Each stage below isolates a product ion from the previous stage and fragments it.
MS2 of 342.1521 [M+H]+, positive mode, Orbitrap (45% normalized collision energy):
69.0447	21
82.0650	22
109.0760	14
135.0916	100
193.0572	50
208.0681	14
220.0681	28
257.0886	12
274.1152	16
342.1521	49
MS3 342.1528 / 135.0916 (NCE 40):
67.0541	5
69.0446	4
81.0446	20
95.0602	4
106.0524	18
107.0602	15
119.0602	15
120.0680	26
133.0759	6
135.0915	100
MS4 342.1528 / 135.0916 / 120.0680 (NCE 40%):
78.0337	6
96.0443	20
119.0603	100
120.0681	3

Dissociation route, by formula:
C18H18F2N5+, minus C10H7F2N3 gives C8H11N2+, minus CH3 gives C7H8N2+
Formula	C18H17F2N5
Smiles	Fc1cccc(F)c1-c1ccc(N2CCC(c3ncc[nH]3)CC2)nn1
